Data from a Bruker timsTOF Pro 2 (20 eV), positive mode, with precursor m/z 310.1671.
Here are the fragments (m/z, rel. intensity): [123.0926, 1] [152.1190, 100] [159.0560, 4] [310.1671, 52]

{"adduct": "[M+H]+", "neutral_mass": "309.1590", "formula": "C17H19N5O", "smiles": "Cn1ccnc1C1CCN(C(=O)Cc2n[nH]c3ccccc23)C1"}
